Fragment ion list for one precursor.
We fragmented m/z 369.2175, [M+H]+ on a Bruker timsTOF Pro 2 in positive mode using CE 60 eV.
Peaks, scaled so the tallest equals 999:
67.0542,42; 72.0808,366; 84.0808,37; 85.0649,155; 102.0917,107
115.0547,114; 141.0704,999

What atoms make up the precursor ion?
C22H29N2O3+
Deduce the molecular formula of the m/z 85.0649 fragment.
C5H9O+
Telltale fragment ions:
72.0808 = valine immonium
Deduce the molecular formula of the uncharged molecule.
C22H28N2O3
How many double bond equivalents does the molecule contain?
10
Tentative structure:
c1cccc2cccc(CC(=O)NC(C(=O)NCC3CCCO3)C(C)C)c12
